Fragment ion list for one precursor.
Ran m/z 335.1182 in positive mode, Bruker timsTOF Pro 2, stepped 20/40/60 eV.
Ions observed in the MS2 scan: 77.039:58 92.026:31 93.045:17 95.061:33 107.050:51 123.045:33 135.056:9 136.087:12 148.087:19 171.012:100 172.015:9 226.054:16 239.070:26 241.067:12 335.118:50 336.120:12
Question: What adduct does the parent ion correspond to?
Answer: [M+H]+
Question: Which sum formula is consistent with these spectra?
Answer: C15H18N4O3S
Question: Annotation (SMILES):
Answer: COc1ccc(S(=O)(=O)N2CC(NCc3cncnc3)C2)cc1
